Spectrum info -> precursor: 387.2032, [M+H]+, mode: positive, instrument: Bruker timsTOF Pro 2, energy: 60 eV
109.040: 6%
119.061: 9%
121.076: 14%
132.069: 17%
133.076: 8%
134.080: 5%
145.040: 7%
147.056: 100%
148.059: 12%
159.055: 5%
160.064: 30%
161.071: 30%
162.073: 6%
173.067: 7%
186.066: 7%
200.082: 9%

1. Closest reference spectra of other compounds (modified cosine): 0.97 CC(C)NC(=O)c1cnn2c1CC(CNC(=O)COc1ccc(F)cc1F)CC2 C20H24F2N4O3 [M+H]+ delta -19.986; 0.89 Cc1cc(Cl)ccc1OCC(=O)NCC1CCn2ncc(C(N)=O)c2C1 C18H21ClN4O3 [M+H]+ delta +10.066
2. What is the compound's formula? C20H26N4O4
3. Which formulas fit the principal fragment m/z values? 161.071 C9H9N2O+; 160.064 C9H8N2O+; 147.056 C8H7N2O+
4. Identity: 5-{[2-(4-hydroxyphenoxy)acetamido]methyl}-N-(propan-2-yl)-4H,5H,6H,7H-pyrazolo[1,5-a]pyridine-3-carboxamide
5. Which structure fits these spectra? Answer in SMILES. c1nn2c(c1C(=O)NC(C)C)CC(CNC(=O)COc1ccc(O)cc1)CC2
